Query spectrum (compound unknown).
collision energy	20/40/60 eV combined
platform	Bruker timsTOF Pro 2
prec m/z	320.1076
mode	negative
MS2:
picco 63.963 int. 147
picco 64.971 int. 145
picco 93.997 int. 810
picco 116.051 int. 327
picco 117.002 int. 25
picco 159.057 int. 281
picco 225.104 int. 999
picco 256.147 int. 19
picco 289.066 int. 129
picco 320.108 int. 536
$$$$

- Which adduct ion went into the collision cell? [M-H]-
- Best-fit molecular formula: C15H19N3O3S
- Proposed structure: CNS(=O)(=O)CC1CCCN1C(=O)c1cc2ccccc2[nH]1
